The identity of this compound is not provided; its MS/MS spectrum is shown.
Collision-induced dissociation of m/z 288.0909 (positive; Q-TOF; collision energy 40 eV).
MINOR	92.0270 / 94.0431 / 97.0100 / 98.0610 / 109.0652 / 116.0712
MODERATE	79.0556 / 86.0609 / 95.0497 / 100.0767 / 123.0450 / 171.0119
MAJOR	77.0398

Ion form [M+H]+; neutral M computed as 288.0909 - 1.0073 = 287.0836.
Of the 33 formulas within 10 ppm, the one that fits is C12H17NO5S (+3.1 ppm, RDBE 5).
Peak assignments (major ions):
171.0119 C7H7O3S+, loss of C5H11NO2
100.0767 C5H10NO+, loss of C7H8O4S
95.0497 C6H7O+, loss of C6H11NO4S
86.0609 C4H8NO+, loss of C8H10O4S
79.0556 C6H7+, loss of C6H11NO5S
77.0398 C6H5+, loss of C6H13NO5S; phenyl
Matched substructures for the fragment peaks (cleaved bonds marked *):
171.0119 *S(=O)(=O)c1ccccc1OC
100.0767 *CC1COCCN1*
95.0497 *Oc1ccccc1*
86.0609 *C1COCCN1*
Verdict: COc1ccccc1S(=O)(=O)N1CCOCC1CO (formula C12H17NO5S).
